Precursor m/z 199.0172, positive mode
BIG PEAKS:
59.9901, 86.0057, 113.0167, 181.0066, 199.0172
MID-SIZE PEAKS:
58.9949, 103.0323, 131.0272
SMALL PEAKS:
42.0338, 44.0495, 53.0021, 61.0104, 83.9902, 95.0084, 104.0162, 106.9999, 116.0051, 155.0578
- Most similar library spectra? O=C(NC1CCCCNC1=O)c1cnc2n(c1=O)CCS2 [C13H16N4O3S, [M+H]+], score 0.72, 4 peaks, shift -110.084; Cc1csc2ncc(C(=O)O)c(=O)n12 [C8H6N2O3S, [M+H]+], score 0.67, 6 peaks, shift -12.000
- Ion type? [M+H]+
- Exact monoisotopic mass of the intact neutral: 198.0099
- Formula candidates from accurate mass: C7H6N2O3S (+0.1 ppm), C5H8F2N2S2 (+1.1 ppm), C5H8FO5P (+3.0 ppm); 7 CHNOPSFCl formulas within 5 ppm
- Top-ranked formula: C7H6N2O3S
- In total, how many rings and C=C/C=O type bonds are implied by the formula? 6
- Suggested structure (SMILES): O=C(O)c1cnc2n(c1=O)CCS2
- MS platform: Orbitrap ID-X, MSn scans merged into one pseudo-MS2
- CE: NCE 20/30/40/60 merged
